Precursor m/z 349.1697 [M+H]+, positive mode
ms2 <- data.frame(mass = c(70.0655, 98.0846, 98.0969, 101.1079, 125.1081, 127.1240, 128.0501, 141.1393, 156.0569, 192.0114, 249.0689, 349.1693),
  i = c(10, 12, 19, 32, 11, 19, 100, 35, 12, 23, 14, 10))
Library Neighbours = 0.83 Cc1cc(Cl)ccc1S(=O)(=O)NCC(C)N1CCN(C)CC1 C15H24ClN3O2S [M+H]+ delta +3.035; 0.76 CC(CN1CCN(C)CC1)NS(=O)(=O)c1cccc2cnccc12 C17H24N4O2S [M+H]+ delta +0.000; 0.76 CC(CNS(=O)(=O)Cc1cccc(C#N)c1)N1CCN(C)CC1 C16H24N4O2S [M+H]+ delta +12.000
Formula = C17H24N4O2S
Fragments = 141.1393 C8H17N2+; 128.0501 C9H6N+; 101.1079 C5H13N2+
Smiles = CC(CNS(=O)(=O)c1cccc2cnccc12)N1CCN(C)CC1
Instrument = Bruker timsTOF Pro 2
Collision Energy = 40 eV
Ccs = 179.9
